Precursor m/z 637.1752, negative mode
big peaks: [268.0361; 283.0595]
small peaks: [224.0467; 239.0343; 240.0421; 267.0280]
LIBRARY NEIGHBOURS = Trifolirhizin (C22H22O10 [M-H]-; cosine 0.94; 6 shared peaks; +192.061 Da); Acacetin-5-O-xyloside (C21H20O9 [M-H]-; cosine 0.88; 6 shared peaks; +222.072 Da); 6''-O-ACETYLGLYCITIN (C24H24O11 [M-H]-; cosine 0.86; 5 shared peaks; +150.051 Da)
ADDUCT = [M+HCOO]-
CANDIDATE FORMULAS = C34H29N2O6P (+1.1 ppm), C31H30F2N4O2S2 (-1.4 ppm), C31H36ClF2O3PS (-1.6 ppm), C28H32O14 (-3.7 ppm), C34H32ClF2O3P (+4.1 ppm); 419 CHNOPSFCl formulas within 5 ppm
FORMULA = C28H32O14
SMILES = O=c1c(-c2ccc(OC)cc2)coc2cc(OC3OC(COC4OC(C)C(O)C(O)C4O)C(O)C(O)C3O)cc(O)c12
INSTRUMENT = Orbitrap ID-X
COLLISION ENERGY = NCE 60%
